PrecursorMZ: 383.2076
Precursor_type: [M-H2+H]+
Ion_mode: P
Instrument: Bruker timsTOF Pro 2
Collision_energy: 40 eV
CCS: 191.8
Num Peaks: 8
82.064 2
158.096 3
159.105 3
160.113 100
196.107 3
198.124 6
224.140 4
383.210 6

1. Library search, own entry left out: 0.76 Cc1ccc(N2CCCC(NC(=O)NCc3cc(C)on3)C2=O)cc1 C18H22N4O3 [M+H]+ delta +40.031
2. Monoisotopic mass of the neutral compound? 384.2161
3. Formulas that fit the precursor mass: C17H33FO8 (+0.1 ppm), C21H28N4O3 (-0.4 ppm), C19H27F3N4O (+5.9 ppm), C17H32N6S2 (+7.8 ppm); 60 CHNOPSFCl formulas within 10 ppm
4. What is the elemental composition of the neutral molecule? C21H28N4O3
5. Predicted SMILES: CC(C(=O)N1CCC(C2(C)NC(=O)NC2=O)CC1)N1CCc2ccccc2C1
